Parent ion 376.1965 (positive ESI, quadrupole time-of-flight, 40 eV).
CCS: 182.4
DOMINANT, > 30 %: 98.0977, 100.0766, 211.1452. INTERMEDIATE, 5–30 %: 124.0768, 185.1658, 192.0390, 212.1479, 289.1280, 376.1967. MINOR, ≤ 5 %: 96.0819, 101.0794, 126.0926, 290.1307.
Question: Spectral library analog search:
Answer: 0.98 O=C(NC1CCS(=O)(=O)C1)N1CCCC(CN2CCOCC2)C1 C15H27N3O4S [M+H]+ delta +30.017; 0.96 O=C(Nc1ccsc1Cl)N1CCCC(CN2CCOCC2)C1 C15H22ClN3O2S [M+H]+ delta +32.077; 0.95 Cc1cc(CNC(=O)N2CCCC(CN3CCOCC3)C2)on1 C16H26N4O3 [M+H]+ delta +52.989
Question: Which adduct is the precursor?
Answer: [M+H]+
Question: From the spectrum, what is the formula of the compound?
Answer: C16H24F3N5O2
Question: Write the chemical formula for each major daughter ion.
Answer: 289.1280 C12H16F3N4O+; 211.1452 C11H19N2O2+; 185.1658 C10H21N2O+; 100.0766 C5H10NO+; 98.0977 C6H12N+
Question: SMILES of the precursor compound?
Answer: O=C(Nc1cnn(CC(F)(F)F)c1)N1CCCC(CN2CCOCC2)C1
